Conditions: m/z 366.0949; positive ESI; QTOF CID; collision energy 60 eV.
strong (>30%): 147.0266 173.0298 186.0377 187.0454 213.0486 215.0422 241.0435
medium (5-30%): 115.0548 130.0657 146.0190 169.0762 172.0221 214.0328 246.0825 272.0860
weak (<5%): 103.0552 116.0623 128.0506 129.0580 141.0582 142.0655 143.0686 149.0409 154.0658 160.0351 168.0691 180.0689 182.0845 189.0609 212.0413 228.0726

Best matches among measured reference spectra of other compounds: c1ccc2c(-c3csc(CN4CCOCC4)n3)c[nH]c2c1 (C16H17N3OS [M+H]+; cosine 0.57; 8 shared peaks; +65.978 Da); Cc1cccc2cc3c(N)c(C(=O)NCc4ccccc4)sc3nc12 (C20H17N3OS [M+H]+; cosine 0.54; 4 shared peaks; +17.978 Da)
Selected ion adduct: [M+H]+
Monoisotopic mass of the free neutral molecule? 365.0868
Formula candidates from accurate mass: C16H19N3O3S2 (+2.3 ppm), C12H15F3N5O3P (+3.2 ppm), C19H15F4NS (+4.1 ppm), C12H23F3NO2PS2 (+4.5 ppm); 121 CHNOPSFCl formulas within 10 ppm
Top-ranked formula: C16H19N3O3S2
What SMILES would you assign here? n1c(-c2ccc3c(c2)CCN3S(=O)(=O)CC)csc1CC(=O)NC
Which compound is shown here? 2-{4-[1-(ethanesulfonyl)-2,3-dihydro-1H-indol-5-yl]-1,3-thiazol-2-yl}-N-methylacetamide
